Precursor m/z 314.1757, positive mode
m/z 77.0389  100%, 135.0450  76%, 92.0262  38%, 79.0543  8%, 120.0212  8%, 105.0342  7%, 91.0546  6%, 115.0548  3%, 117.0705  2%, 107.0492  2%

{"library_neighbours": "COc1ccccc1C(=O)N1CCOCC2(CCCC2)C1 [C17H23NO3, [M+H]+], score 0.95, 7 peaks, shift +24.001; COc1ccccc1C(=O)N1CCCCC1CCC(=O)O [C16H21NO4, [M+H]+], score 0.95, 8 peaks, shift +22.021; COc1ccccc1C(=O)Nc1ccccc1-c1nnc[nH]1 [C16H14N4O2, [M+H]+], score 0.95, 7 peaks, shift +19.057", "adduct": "[M+H]+", "formula": "C19H23NO3", "rdbe": "9", "smiles": "COc1ccccc1C(=O)NCC(C)(CO)Cc1ccccc1", "instrument": "Bruker timsTOF Pro 2", "collision_energy": "60 eV", "ccs": "172.7"}
